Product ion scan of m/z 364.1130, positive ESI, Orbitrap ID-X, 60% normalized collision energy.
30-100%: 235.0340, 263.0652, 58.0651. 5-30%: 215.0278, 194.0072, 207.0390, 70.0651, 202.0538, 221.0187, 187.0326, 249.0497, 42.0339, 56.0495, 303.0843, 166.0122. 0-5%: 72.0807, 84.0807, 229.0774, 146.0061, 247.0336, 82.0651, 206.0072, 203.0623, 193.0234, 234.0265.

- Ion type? [M+H]+
- Top-ranked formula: C17H18FN3O3S
- Assign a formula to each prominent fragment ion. 263.0652 C13H12FN2OS+; 235.0340 C11H8FN2OS+; 221.0187 C10H6FN2OS+; 215.0278 C11H7N2OS+; 207.0390 C10H8FN2S+; 194.0072 C9H5FNOS+; 70.0651 C4H8N+; 58.0651 C3H8N+
- What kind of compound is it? Quinolines and derivatives / Quinoline carboxylic acids
- Suggested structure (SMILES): CN1CCN(c2c(F)cc3c(=O)c(C(=O)O)cn4c3c2SCC4)CC1
- Identify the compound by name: Rufloxacin
